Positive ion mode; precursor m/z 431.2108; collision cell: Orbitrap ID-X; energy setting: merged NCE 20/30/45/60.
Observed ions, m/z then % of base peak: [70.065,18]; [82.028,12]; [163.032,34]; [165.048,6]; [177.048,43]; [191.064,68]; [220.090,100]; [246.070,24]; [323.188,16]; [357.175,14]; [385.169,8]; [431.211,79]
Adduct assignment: [M+H]+. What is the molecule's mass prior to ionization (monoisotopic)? 430.2039. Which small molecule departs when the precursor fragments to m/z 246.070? C10H19NO2. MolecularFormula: C22H30N4O3S. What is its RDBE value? 10. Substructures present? ester; urea; thiophene; pyrazole. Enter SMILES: CCOC(=O)C1CCC(CNC(=O)N2CCCn3nc(-c4cccs4)cc3C2)CC1.
